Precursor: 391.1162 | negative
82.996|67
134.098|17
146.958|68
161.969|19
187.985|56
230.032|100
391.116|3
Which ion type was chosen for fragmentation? [M-H]-. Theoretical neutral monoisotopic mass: 392.1228. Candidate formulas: C27H20OS (0.0 ppm), C19H24N2O3S2 (+1.6 ppm), C18H29ClO3S2 (-3.0 ppm), C22H17F5O (+9.0 ppm); 160 CHNOPSFCl formulas within 10 ppm. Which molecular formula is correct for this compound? C19H24N2O3S2. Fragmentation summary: 230.032 C9H12NO2S2-, 187.985 C6H6NO2S2-, 161.969 C4H4NO2S2-, 146.958 C4H3O2S2-, 82.996 C4H3S-. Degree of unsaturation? 9. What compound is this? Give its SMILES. N(C(=O)C1CCCN(S(=O)(=O)c2cccs2)C1)c1ccccc1C(C)C. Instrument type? Bruker timsTOF Pro 2. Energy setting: 40 eV. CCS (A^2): 188.5.
